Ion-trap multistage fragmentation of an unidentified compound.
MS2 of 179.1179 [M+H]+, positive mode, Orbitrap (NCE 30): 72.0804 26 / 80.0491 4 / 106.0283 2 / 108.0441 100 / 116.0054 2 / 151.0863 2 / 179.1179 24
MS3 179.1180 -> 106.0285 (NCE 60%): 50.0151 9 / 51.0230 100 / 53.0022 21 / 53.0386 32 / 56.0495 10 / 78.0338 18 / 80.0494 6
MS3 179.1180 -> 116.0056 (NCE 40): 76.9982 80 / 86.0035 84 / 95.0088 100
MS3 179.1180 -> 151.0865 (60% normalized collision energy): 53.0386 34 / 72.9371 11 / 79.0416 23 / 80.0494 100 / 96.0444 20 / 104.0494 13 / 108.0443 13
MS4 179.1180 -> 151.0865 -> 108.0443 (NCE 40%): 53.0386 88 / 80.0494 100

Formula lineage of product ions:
C10H15N2O+ -(C4H11N)-> C6H4NO+
C10H15N2O+ -(C2H4)-> C8H11N2O+ -(C2H5N)-> C6H6NO+
{"formula": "C10H14N2O", "smiles": "CCN(CC)C(=O)c1cccnc1", "name": "Nikethamide"}
